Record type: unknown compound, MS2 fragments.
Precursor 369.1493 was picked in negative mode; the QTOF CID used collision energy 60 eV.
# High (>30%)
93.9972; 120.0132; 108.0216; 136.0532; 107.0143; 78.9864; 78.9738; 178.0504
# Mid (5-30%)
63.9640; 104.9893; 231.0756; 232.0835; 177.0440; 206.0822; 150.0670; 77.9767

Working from [M-H]-: M = 369.1493 + 1.0073 = 370.1566 Da.
At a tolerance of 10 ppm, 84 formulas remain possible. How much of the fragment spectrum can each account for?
C17H26N2O5S +0.9 ppm, 94%
C16H24FN4O3P -1.2 ppm, 95%
C19H23N4O2P +1.9 ppm, 84%
C11H27N6O4PS +3.7 ppm, 90%
C13H25F2N4O4P -4.2 ppm, 86%
Coverage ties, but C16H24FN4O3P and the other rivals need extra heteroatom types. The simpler C17H26N2O5S is right (+0.9 ppm; RDBE 6).
Observed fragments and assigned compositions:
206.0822 C11H12NO3-, loss of C6H13NO2S
178.0504 C9H8NO3-, loss of C8H17NO2S
136.0532 C8H8O2-, loss of C9H17N2O3S
120.0132 C3H6NO2S-, loss of C14H19NO3
104.9893 C2H3NO2S-, loss of C15H22NO3
93.9972 CH4NO2S-, loss of C16H21NO3
78.9864 CH3O2S-, loss of C16H22N2O3
78.9738 HNO2S-, loss of C17H24NO3
63.9640 O2S-, loss of C17H25N2O3
Portions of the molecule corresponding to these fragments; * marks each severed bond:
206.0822 *N(*)C(=O)c1cc(OCC)ccc1OCC
104.9893 *C(*)NS(C)(=O)=O
93.9972 *NS(C)(=O)=O
78.9864 *S(C)(=O)=O
Formula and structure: C17H26N2O5S; CCOc1ccc(OCC)c(C(=O)N2CCC(NS(C)(=O)=O)CC2)c1
